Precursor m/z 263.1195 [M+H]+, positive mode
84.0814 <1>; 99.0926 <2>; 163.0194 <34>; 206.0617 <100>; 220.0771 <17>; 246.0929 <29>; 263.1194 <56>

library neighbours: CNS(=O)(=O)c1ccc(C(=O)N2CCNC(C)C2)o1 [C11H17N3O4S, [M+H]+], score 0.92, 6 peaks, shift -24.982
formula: C14H15FN2O2
smiles: CC1CN(C(=O)c2cc3cc(F)ccc3o2)CCN1
instrument: Bruker timsTOF Pro 2
collision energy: 20 eV
ccs: 166.6
